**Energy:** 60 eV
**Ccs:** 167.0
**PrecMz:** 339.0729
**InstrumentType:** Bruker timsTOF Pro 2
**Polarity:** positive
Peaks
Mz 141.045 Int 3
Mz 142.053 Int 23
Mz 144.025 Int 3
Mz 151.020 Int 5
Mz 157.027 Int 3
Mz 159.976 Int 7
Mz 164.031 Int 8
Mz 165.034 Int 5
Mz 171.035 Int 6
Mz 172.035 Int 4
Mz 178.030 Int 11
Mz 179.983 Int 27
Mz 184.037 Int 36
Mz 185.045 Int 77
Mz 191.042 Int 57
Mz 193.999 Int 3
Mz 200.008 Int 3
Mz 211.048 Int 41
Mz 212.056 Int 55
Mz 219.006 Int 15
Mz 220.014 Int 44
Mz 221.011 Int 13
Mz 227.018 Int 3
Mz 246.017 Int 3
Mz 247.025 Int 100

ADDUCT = [M+H]+
FORMULA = C13H14ClF3N2O3
SMILES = COC(=O)C1CC(OC)CN1c1ncc(C(F)(F)F)cc1Cl
